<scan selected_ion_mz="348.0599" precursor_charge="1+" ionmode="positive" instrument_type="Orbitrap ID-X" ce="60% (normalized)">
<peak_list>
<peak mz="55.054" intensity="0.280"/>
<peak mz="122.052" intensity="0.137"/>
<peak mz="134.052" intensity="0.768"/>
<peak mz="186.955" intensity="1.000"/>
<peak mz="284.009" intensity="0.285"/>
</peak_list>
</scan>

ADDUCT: [M+H]+
NEUTRAL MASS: 347.0532
FORMULA: C14H19BrFNO3
SMILES: CC(O)(CN1CC(O)CC1CO)c1ccc(Br)cc1F
